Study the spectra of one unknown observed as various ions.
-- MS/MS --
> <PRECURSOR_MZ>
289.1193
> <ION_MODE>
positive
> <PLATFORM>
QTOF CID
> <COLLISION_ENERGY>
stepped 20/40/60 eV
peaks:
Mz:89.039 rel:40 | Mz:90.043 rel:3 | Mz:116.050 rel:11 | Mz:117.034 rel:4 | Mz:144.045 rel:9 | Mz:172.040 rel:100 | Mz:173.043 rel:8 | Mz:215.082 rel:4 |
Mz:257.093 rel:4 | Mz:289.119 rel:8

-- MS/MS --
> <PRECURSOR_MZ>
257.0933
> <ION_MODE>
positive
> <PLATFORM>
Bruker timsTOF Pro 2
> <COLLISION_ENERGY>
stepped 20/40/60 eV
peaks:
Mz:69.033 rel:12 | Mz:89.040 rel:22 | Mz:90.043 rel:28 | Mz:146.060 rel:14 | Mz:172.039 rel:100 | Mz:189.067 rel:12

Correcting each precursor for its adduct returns 288.1120 from 289.1193 as [M+H]+; 288.1122 from 257.0933 as [M+H-CH3OH]+.
What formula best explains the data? C15H16N2O4
Which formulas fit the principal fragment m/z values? from the [M+H]+ precursor, 257.093 C14H13N2O3+, 172.040 C10H6NO2+, 144.045 C9H6NO+, 116.050 C8H6N+, 89.039 C7H5+
Assigned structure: COC(=O)CC(C)NC(=O)c1ccc(-c2cnco2)cc1
